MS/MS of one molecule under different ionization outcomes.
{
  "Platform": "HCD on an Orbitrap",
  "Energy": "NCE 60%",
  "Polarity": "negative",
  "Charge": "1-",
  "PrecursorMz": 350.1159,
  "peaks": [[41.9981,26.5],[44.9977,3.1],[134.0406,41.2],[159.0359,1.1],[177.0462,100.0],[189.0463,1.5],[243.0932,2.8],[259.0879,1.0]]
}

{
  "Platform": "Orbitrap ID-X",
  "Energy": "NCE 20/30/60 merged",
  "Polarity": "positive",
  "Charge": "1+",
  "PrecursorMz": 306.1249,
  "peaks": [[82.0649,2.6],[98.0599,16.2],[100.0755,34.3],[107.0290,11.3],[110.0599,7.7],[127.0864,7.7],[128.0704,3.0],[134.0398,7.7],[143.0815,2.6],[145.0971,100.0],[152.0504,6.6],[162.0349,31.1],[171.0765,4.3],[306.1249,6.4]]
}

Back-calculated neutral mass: 305.1177 from 350.1159 as [M+HCOO]-; 305.1176 from 306.1249 as [M+H]+.
formula: C15H16FN3O3
fragments: from the [M+H]+ precursor, 162.0349 C9H5FNO+; 145.0971 C6H13N2O2+; 134.0398 C8H5FN+; 100.0755 C5H10NO+; 98.0599 C5H8NO+
smiles: NC(=O)C1(O)CCN(C(=O)c2cc3c(F)cccc3[nH]2)CC1
